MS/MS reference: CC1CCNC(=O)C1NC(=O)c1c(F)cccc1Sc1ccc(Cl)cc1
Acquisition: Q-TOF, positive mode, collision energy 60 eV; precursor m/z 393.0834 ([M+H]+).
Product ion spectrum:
157.0456 4
173.0162 65
181.0114 5
182.0193 80
201.0180 6 C12H6FS+
202.0257 40
216.9882 100
230.0205 29
244.9830 36
264.0050 6 C13H8ClFNS+
264.9892 25 C13H7ClFOS+
CCS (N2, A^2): 182.7
